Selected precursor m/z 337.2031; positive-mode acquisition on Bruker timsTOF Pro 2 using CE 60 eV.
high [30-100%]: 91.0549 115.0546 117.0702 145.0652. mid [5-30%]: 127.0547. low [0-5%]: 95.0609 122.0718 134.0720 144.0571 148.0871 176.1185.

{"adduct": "[M+H]+", "neutral_mass": "336.1950", "precursor_ion": "C20H25N4O+", "fragments": "145.0652 C10H9O+, 127.0547 C10H7+, 117.0702 C9H9+, 115.0546 C9H7+, 91.0549 C7H7+", "diagnostic_ions": "91.0549 = benzyl/tropylium", "formula": "C20H24N4O", "rdbe": "11", "groups": "secondary amine; aniline nitrogen; benzene ring; piperidine", "smiles": "Cc1ccc(N2CCCC(NCC3=Cc4ccccc4OC3)C2)nn1"}
